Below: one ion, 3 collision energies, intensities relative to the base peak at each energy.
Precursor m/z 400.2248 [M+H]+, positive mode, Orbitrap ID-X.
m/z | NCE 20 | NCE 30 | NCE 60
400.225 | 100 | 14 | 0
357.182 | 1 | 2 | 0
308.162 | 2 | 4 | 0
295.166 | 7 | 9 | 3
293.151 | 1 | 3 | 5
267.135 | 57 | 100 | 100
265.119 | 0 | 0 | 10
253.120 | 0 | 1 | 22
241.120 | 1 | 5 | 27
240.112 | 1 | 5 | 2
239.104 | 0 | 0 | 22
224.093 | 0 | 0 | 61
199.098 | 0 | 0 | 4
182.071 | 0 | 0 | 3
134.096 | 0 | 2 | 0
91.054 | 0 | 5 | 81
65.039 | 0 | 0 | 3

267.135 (C14H15N6+) becomes the base peak at high energy, while 400.225 (C23H26N7+) holds that role at low energy.
FRAGMENTS: 267.135 C14H15N6+; 253.120 C13H13N6+; 241.120 C12H13N6+; 239.104 C12H11N6+; 224.093 C12H10N5+; 91.054 C7H7+
FORMULA: C23H25N7
SMILES: Cn1ncc2c(Nc3ccccc3)nc(N3CCN(Cc4ccccc4)CC3)nc21
